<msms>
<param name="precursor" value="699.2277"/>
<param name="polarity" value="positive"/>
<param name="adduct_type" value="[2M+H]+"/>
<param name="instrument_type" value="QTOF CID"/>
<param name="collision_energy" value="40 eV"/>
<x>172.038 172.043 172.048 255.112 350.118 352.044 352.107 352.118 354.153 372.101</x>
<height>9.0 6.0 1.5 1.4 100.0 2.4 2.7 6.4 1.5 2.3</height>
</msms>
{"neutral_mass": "349.1096", "formula": "C16H19N3O4S", "precursor_ion": "C32H39N6O8S2+", "groups": "amide, sulfonamide, benzene ring, pyridine, piperidine", "smiles": "CS(=O)(=O)NC1CCCN(C(=O)c2cc3ccccc3[nH]c2=O)C1"}
